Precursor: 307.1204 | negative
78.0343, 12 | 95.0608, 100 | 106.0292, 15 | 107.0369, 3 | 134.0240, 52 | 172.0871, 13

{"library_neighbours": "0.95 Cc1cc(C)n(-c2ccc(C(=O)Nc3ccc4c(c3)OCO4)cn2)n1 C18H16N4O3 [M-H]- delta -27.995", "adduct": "[M-H]-", "candidate_formulas": "C14H25FO2S2 (-1.1 ppm), C17H16N4O2 (+1.1 ppm), C9H17F5N4O2 (+1.7 ppm), C14H20ClF3N2 (+3.1 ppm); 18 CHNOPSFCl formulas within 5 ppm", "formula": "C17H16N4O2", "precursor_ion": "C17H15N4O2-", "fragments": "106.0292 C6H4NO-; 95.0608 C5H7N2-; 78.0343 C5H4N-", "rdbe": "12", "name": "6-(3,5-DIMETHYL-1H-PYRAZOL-1-YL)-N-(4-HYDROXYPHENYL)PYRIDINE-3-CARBOXAMIDE", "smiles": "Cc1cc(C)n(-c2ccc(C(=O)Nc3ccc(O)cc3)cn2)n1", "instrument": "Orbitrap ID-X", "collision_energy": "NCE 60%"}
